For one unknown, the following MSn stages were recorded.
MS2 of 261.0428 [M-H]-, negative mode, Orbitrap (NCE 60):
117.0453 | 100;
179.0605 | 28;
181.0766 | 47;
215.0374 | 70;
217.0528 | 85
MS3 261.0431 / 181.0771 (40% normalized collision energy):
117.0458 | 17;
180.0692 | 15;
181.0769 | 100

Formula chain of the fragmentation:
C13H10ClN2O2-, minus CHClO2 gives C12H9N2-
1. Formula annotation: C13H11ClN2O2
2. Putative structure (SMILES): Cc1c(Cl)cccc1Nc1ncccc1C(=O)O
3. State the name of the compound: Clonixin
